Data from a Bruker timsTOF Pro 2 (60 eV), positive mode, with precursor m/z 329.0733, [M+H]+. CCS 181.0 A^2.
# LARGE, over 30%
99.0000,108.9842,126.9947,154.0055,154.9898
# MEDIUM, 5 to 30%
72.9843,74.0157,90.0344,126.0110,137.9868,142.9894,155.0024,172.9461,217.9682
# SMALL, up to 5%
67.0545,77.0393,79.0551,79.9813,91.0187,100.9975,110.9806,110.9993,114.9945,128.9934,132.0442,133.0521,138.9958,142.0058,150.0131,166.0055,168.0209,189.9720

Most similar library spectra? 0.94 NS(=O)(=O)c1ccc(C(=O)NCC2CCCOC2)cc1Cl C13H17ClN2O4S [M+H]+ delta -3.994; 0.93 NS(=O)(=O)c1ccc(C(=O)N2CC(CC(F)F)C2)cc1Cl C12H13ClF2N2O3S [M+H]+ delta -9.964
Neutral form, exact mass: 328.0648
Possible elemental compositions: C21H13O2P (+2.2 ppm), C14H17ClN2O3S (+3.6 ppm), C12H14ClFN6S (-4.0 ppm); 95 CHNOPSFCl formulas within 10 ppm
From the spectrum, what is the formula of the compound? C14H17ClN2O3S
Give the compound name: 2-chloro-4-(3-cyclopropylpyrrolidine-1-carbonyl)benzene-1-sulfonamide
Resolved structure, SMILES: NS(=O)(=O)c1ccc(C(=O)N2CCC(C3CC3)C2)cc1Cl
